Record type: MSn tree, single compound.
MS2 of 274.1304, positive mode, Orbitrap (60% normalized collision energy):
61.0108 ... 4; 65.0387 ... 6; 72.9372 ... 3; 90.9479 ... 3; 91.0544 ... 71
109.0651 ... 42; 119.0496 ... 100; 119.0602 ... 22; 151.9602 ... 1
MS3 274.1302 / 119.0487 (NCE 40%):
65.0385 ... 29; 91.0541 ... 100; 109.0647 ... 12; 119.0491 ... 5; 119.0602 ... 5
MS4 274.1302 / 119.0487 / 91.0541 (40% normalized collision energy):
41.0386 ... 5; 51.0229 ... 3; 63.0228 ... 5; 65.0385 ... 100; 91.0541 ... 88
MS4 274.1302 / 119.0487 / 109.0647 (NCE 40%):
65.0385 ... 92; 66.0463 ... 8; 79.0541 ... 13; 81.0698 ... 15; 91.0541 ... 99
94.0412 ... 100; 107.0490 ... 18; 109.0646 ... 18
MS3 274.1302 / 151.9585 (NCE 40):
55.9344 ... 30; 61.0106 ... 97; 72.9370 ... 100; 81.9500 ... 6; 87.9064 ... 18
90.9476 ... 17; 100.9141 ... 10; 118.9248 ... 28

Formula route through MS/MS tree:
C13H16N5O2+, minus C5H9N5O gives C8H7O+, minus CO gives C7H7+
- How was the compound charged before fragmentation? [M+H]+
- Formula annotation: C13H15N5O2
- Structure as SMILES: Cc1ccc(C(=O)N2CCOC(c3nn[nH]n3)C2)cc1
